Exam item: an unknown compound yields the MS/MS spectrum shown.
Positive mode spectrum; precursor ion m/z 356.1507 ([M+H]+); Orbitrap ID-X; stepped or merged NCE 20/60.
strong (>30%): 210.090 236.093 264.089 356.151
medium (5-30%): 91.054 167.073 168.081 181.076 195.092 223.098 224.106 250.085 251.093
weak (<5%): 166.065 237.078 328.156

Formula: C21H17N5O
Translate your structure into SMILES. O=C1Nc2cc3[nH]nc(-c4ccncc4)c3cc2CN1Cc1ccccc1
